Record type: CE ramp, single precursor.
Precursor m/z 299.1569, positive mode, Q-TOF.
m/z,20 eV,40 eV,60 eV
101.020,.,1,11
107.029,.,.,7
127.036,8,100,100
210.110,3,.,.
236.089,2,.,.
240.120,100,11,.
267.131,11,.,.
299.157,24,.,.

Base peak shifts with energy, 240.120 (C13H16F2NO+) first, then 127.036 (C7H5F2+) at the top of the ramp.
Which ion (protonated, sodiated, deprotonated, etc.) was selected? [M+H]+. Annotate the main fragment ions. 267.131 C14H17F2N2O+; 240.120 C13H16F2NO+; 127.036 C7H5F2+. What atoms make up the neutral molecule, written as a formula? C15H20F2N2O2. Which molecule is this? 1-[(3,4-difluorophenyl)methyl]-2-(methoxymethyl)-N-methylpyrrolidine-2-carboxamide. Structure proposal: CNC(=O)C1(COC)CCCN1Cc1ccc(F)c(F)c1.
